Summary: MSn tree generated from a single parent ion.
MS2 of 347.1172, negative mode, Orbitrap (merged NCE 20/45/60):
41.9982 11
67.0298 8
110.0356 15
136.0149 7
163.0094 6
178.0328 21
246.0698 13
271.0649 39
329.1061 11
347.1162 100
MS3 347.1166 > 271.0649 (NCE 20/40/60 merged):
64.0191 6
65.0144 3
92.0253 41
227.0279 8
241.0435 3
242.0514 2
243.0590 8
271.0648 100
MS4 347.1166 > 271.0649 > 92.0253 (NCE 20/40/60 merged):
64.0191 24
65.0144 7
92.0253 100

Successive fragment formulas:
C16H19N4O3S- -(C3H8O2)-> C13H11N4OS- -(C9H9NOS)-> C4H2N3-
- Adduct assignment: [M-H]-
- What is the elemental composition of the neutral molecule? C16H20N4O3S
- Predicted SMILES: CC1(C)Cc2c(sc(NC(=O)c3ccn[nH]3)c2C(N)=O)C(C)(C)O1
